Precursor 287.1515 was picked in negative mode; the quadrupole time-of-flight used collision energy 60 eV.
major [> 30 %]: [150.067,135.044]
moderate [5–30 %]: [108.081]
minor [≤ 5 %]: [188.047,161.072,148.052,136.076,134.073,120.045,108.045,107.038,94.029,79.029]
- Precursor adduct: [M-H]-
- MONOISOTOPIC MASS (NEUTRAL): 288.1586
- MS2 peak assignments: 150.067 C7H8N3O-, 135.044 C8H7O2-, 108.081 C7H10N-, 94.029 C5H4NO-
- Loss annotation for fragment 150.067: C8H11NO
- Give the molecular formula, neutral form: C15H20N4O2
- Connectivity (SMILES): CCc1n[nH]c(NC(=O)c2cc(O)nc(C(C)C)c2)c1C
